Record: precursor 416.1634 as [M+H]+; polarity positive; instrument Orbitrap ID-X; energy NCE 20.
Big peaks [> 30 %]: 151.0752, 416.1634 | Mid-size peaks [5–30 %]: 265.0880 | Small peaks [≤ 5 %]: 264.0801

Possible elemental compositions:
C21H25N3O4S (-1.1 ppm), C21H31ClFNS2 (-2.2 ppm), C21H23ClFN5O (-3.4 ppm), C20H28F2NO2PS (+3.6 ppm), C14H22F5N7S (-3.9 ppm); 75 CHNOPSFCl formulas within 5 ppm
Which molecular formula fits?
C21H25N3O4S
Ion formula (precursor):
C21H26N3O4S+
Which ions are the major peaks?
264.0801 C12H14N3O2S+; 151.0752 C9H11O2+
Please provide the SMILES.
c1(OC)cc(CSc2c(CCC)cnc3c2c(=O)n(C)c(=O)n3C)cc(OC)c1
